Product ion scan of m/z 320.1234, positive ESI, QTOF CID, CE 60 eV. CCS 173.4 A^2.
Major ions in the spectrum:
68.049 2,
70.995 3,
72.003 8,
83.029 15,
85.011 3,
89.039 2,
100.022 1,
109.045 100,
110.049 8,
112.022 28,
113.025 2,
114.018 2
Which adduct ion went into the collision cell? [M+H]+. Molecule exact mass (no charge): 319.1155. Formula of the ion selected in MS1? C16H19FN3OS+. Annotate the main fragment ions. 112.022 C5H6NS+, 109.045 C7H6F+. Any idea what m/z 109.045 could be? C7H6F+. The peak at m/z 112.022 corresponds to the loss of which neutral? C11H13FN2O. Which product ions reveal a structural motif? 109.045 = fluorobenzyl. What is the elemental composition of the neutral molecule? C16H18FN3OS. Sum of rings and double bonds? 9. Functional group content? urea; benzene ring; thiazole; aryl fluoride. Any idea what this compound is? 1-cyclopropyl-1-[(4-fluorophenyl)methyl]-3-[(4-methyl-1,3-thiazol-2-yl)methyl]urea. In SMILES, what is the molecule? s1cc(C)nc1CNC(=O)N(Cc1ccc(F)cc1)C1CC1.
